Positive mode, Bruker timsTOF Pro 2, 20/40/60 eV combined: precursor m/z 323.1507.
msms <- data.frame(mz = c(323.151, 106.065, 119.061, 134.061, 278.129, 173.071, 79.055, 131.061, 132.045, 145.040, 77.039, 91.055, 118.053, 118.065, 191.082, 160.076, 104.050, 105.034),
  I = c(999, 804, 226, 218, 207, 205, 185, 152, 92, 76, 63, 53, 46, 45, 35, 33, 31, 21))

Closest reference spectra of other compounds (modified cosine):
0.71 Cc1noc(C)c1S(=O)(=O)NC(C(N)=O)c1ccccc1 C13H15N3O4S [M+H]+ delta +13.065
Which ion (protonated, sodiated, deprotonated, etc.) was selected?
[M+H]+
What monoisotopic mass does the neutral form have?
322.1430
Formula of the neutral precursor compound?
C18H18N4O2
Major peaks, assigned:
278.129 C17H16N3O+; 173.071 C10H9N2O+; 134.061 C8H8NO+; 132.045 C8H6NO+; 131.061 C8H7N2+; 119.061 C7H7N2+; 106.065 C7H8N+; 79.055 C6H7+
What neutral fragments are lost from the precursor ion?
CH3NO (formamide (or NH3 + CO)) to 278.129
Rings/DBs:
12
Inferred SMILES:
c1ccccc1C(NC(=O)CCn1cnc2ccccc21)C(N)=O
